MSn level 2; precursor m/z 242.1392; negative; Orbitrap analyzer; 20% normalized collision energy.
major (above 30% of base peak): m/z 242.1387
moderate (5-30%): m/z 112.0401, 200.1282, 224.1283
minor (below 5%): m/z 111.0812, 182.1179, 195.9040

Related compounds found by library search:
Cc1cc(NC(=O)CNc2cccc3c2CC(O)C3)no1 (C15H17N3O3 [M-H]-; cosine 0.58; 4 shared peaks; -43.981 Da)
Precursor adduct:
[M-H]-
Mass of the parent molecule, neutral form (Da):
243.1471
Provide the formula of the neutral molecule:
C12H21NO4
Which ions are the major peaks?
224.1283 C12H18NO3-, 200.1282 C10H18NO3-, 112.0401 C5H6NO2-, 111.0812 C7H11O-
Which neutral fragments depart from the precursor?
H2O (water) to 224.1283, C2H2O (ketene) to 200.1282
What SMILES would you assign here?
OC(=O)C(C)CCCCC(=O)C(C)NC(C)=O
